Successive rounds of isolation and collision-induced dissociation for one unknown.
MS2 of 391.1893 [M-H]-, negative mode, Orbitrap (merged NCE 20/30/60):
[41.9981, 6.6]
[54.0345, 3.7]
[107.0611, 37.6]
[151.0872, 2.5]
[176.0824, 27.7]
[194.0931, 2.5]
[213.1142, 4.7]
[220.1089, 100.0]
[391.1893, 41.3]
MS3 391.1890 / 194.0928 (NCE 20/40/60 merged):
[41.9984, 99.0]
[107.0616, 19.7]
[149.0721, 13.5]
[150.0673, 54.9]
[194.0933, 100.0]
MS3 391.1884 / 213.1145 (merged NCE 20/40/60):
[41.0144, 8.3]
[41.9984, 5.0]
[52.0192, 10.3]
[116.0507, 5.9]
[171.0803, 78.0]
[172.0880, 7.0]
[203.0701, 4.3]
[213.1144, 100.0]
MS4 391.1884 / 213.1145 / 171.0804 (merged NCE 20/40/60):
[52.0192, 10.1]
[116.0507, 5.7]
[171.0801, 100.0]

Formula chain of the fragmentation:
C21H23N6O2-, minus C12H11N3 gives C9H12N3O2-
C21H23N6O2-, minus C9H10N2O2 gives C12H13N4-, minus C2H4N gives C10H9N3-
- Formula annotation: C21H24N6O2
- What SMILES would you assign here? CC1Cc2c(C(=O)N3CCn4c(Cc5ccccc5)nnc4C3)n[nH]c2C(C)O1
